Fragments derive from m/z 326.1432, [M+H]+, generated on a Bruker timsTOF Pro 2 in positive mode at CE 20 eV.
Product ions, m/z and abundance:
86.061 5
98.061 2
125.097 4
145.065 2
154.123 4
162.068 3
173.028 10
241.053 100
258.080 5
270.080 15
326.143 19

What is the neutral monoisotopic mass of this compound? 325.1348. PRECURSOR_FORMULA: C16H24NO4S+. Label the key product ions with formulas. 270.080 C12H16NO4S+, 241.053 C11H13O4S+, 173.028 C7H9O3S+. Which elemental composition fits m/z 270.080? C12H16NO4S+. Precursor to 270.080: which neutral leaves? C4H8. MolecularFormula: C16H23NO4S. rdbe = 6. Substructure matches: amide; sulfone; benzene ring. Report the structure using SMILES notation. CC1(C)CCN1C(=O)CCCOc1ccc(S(C)(=O)=O)cc1.
